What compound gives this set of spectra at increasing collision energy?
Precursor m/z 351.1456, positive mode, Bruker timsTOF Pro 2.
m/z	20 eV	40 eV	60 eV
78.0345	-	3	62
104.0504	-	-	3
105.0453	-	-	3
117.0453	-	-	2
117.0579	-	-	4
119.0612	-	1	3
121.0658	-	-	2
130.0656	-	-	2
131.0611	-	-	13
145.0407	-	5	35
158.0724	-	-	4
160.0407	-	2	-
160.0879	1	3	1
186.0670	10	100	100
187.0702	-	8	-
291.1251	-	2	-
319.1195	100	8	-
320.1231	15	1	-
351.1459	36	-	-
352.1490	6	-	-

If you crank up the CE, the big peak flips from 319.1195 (C18H15N4O2+) to 186.0670 (C10H8N3O+).
ADDUCT	[M+H]+
FRAGMENTS	319.1195 C18H15N4O2+; 186.0670 C10H8N3O+; 78.0345 C5H4N+
FORMULA	C19H18N4O3
SMILES	COC(=O)c1ccc(C)c(NC(=O)c2cnn(-c3ccccn3)c2C)c1
